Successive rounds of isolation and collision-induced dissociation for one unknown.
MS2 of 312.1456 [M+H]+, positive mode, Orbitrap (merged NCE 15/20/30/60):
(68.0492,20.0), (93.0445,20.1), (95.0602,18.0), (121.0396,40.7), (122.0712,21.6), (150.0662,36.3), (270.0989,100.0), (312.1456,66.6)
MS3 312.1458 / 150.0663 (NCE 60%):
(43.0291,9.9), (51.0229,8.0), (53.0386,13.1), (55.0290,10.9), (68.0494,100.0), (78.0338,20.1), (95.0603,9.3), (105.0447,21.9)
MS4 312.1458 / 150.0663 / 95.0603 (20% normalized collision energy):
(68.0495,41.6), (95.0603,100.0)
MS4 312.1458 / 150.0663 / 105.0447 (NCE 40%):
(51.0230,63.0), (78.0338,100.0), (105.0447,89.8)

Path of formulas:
C16H18N5O2+, minus C9H10N2O gives C7H8N3O+, minus C2HNO gives C5H7N2+
C16H18N5O2+, minus C9H10N2O gives C7H8N3O+, minus CH3NO gives C6H5N2+
formula	C16H17N5O2
smiles	CC(C)n1nc(-c2ccco2)cc1NC(=O)Cc1cncnc1
